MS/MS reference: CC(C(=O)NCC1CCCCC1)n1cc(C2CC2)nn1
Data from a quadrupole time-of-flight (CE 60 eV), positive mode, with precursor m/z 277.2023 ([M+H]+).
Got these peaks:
dominant [over 30%]: 80.0498 [C5H6N+] / 97.1014 [C7H13+] / 110.0712 [C5H8N3+] / 140.1442 [C9H18N+]
intermediate [5 to 30%]: 72.0443 [C3H6NO+] / 74.0609 [C3H8NO+] / 77.0386 / 82.0392 [C3H4N3+] / 95.0863 [C7H11+] / 108.0555 [C5H6N3+] / 109.1001 / 136.0876 [C7H10N3+] / 137.0932
minor [up to 5%]: 68.0509 [C4H6N+] / 82.0432 [C5H6O+] / 91.0556
